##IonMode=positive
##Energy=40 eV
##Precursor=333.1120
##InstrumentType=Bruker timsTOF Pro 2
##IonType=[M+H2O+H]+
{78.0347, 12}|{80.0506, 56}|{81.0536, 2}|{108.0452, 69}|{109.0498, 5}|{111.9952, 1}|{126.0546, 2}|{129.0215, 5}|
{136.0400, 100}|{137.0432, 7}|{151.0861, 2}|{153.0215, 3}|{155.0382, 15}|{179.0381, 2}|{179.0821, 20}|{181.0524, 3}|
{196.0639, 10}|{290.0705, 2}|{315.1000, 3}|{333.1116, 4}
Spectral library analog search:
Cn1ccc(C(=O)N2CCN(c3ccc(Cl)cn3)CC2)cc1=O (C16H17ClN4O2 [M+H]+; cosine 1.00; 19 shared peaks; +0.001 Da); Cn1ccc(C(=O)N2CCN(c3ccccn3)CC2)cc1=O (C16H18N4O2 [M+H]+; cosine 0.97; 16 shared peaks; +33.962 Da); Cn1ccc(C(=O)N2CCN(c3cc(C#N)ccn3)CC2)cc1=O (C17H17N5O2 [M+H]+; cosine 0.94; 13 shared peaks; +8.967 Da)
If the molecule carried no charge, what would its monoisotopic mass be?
314.0936
Possible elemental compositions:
C13H16ClFN4O2 (-1.3 ppm), C13H18N2O5S (+1.6 ppm), C16H14F4O2 (+3.7 ppm), C13H21ClF2O2S (+7.2 ppm), C9H11F5N6O (+8.6 ppm); 63 CHNOPSFCl formulas within 10 ppm
Which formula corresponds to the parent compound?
C13H18N2O5S
Functional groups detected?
carboxylic acid, amide, sulfone, pyridine
Enter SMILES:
CC(C)N(CCS(C)(=O)=O)C(=O)c1ccc(C(=O)O)nc1
Identify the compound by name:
5-[(2-methanesulfonylethyl)(propan-2-yl)carbamoyl]pyridine-2-carboxylic acid
